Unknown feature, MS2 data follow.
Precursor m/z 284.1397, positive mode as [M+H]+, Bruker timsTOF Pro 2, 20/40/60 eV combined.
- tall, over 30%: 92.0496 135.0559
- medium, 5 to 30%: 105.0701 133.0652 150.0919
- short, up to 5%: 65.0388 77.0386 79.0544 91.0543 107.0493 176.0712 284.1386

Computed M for [M+H]+: 284.1397 - 1.0073 = 283.1324
Elemental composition C16H17N3O2 (+1.2 ppm, RDBE 10), picked from 22 formulas within 10 ppm.
Proposed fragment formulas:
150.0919 C9H12NO+, loss of C7H6N2O
135.0559 C7H7N2O+, loss of C9H11NO
133.0652 C9H9O+, loss of C7H9N3O
107.0493 C7H7O+, loss of C9H11N3O
105.0701 C8H9+, loss of C8H9N3O2
92.0496 C6H6N+, loss of C10H12N2O2
91.0543 C7H7+, loss of C9H11N3O2; benzyl/tropylium
77.0386 C6H5+, loss of C10H13N3O2; phenyl
65.0388 C5H5+, loss of C11H13N3O2
Observed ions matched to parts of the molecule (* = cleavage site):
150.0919 *N1CCOc2ccccc2C1
135.0559 *C(=O)NCc1ccccn1
133.0652 *CCOc1ccccc1C*
92.0496 *Cc1ccccn1
Spectrum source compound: O=C(NCc1ccccn1)N1CCOc2ccccc2C1, C16H17N3O2.
